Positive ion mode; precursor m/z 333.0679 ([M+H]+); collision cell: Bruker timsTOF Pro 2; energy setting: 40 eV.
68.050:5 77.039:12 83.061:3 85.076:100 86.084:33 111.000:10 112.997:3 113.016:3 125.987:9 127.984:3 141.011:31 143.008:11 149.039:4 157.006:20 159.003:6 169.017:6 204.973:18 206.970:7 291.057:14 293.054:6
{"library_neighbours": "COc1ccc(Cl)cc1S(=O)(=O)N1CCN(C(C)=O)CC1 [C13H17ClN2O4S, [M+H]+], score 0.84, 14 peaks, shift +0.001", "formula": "C13H17ClN2O4S", "neutral_losses": "C2H2O (ketene) to 291.057", "diagnostic_ions": "77.039 = phenyl", "rdbe": "6", "smiles": "COc1cc(S(=O)(=O)N2CCN(C(C)=O)CC2)ccc1Cl", "name": "1-[4-(4-chloro-3-methoxybenzenesulfonyl)piperazin-1-yl]ethan-1-one"}
